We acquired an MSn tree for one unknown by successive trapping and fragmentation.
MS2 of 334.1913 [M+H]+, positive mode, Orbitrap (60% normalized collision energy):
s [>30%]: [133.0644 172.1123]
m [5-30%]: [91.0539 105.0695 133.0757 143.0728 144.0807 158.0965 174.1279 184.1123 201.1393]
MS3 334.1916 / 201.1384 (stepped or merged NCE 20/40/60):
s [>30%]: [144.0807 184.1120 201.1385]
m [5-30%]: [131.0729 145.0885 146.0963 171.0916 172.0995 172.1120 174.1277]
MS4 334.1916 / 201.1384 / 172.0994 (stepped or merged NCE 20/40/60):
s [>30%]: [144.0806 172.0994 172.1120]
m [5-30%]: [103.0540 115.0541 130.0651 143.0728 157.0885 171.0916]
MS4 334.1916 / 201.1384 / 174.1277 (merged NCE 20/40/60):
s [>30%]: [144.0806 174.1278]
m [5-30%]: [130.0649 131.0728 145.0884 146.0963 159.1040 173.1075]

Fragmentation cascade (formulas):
C21H24N3O+, minus C8H7NO gives C13H17N2+, minus C2H5 gives C11H12N2+
C21H24N3O+, minus C8H7NO gives C13H17N2+, minus CHN gives C12H16N+
Question: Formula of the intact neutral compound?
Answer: C21H23N3O
Question: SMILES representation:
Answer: CCn1cc2c3c(cccc31)CN(C(=O)NCc1ccccc1)CC2
